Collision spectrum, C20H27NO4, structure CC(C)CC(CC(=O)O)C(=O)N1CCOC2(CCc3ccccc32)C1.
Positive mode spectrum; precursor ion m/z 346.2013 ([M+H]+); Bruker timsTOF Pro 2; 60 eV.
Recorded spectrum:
129.0701 100 C10H9+
128.0625 94 C10H8+
127.0547 34 C10H7+
98.0607 11 C5H8NO+
117.0703 10 C9H9+
145.0885 9 C10H11N+
91.0545 5 C7H7+
70.0291 5 C3H4NO+
93.0707 5 C7H9+
144.0805 5 C10H10N+
77.0387 4 C6H5+
CCS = 183.3
